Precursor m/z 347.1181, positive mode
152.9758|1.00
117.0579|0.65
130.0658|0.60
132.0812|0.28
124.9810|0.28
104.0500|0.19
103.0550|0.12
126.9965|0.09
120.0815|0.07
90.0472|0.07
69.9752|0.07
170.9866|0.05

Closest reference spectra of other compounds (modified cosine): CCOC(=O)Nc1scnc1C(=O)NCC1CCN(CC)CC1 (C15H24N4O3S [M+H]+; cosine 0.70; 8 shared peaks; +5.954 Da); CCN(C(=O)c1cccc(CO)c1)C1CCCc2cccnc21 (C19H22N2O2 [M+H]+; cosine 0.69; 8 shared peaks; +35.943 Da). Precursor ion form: [M+H]+. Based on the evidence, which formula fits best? C16H18N4O3S. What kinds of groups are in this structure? amide; carbamate; pyridine; thiazole. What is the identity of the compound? ethyl N-[4-({[1-(pyridin-4-yl)cyclopropyl]methyl}carbamoyl)-1,3-thiazol-5-yl]carbamate. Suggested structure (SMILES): c1cc(C2(CNC(=O)c3ncsc3NC(=O)OCC)CC2)ccn1. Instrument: Bruker timsTOF Pro 2. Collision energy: 60 eV. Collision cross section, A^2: 182.4.
